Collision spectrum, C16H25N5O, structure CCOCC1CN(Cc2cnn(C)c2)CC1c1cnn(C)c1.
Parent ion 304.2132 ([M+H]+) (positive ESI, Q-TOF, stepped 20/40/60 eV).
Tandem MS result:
  95.061 100
  208.145 5
  304.214 23
